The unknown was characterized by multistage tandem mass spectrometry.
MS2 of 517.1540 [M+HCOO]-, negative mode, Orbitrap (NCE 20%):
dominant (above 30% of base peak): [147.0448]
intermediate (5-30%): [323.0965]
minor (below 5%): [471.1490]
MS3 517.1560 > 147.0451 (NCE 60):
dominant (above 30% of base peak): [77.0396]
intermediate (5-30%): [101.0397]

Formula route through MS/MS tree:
C22H29O14- -(C13H22O12)-> C9H7O2-
Formula: C21H28O12
Smiles: O=C(C=Cc1ccccc1)OC1C(CO)OC(CO)(OC2OC(CO)C(O)C(O)C2O)C1O
